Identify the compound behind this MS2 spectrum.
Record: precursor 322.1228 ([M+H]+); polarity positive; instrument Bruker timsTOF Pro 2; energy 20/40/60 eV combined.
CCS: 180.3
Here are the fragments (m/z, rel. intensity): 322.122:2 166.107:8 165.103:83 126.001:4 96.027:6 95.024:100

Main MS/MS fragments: 165.103 C9H13N2O+, 126.001 C5H4NOS+, 95.024 C4H3N2O+
What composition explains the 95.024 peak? C4H3N2O+
Single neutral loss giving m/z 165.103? C6H7NO2S
What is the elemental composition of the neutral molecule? C15H19N3O3S
Anyone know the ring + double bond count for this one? 8
2D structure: N(C(=O)c1ccn(C(CC)CC)n1)c1ccc(C(=O)OC)s1
